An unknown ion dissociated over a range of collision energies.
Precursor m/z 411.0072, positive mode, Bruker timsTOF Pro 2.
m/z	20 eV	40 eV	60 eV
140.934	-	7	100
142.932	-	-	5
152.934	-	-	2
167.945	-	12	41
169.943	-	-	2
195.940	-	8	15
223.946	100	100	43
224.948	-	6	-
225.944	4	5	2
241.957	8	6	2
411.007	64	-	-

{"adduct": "[M+H]+", "formula": "C16H10BrF3N4O", "smiles": "n1nc2cc(Br)cc(C(=O)N3CCc4c3cccc4C(F)(F)F)c2[nH]1", "name": "5-bromo-7-[4-(trifluoromethyl)-2,3-dihydro-1H-indole-1-carbonyl]-1H-1,2,3-benzotriazole"}
